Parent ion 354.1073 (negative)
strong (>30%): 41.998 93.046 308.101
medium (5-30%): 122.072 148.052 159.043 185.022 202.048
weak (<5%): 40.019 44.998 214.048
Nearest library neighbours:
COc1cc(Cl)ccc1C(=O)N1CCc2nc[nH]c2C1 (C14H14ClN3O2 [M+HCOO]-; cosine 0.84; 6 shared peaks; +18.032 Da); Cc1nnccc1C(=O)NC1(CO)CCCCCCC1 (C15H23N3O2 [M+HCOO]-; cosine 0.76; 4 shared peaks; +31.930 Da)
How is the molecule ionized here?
[M+HCOO]-
Candidate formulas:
C11H20ClN3O5 (-0.2 ppm), C15H14F3N3O (+0.6 ppm), C10H20FN5OS2 (-0.8 ppm), C17H18ClF2N (-1.6 ppm); 20 CHNOPSFCl formulas within 5 ppm
Which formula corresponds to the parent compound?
C15H14F3N3O
Interpreted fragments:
308.101 C15H13F3N3O-; 93.046 C5H5N2-; 41.998 CNO-
Groups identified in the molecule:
amide; benzene ring; imidazole; trifluoromethyl
Connectivity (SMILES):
O=C(Cc1cccc(C(F)(F)F)c1)N1CCc2nc[nH]c2C1
Exam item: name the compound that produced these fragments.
1-{1H,4H,5H,6H,7H-IMIDAZO[4,5-C]PYRIDIN-5-YL}-2-[3-(TRIFLUOROMETHYL)PHENYL]ETHAN-1-ONE
MS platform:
Orbitrap ID-X, MSn scans merged into one pseudo-MS2
Collision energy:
stepped or merged NCE 15/20/40/60
